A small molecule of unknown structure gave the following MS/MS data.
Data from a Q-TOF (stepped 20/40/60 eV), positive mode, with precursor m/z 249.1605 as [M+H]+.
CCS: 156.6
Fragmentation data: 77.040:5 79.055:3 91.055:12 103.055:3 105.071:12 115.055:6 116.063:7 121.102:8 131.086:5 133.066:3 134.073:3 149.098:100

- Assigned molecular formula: C14H20N2O2
- Which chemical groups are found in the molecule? phenol; urea; benzene ring
- Best-matching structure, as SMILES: C=CCNC(=O)NCCc1cc(C)c(O)c(C)c1
- Substance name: 1-[2-(4-hydroxy-3,5-dimethylphenyl)ethyl]-3-(prop-2-en-1-yl)urea
